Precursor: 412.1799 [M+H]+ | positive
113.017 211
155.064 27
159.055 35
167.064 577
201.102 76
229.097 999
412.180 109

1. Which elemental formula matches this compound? C21H25N5O2S
2. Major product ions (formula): 229.097 C13H13N2O2+, 167.064 C8H11N2S+, 113.017 C4H5N2S+
3. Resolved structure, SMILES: CCCOc1cn(-c2ccccc2)nc1C(=O)NC1CCN(c2nccs2)CC1
4. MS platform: Orbitrap ID-X
5. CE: NCE 30
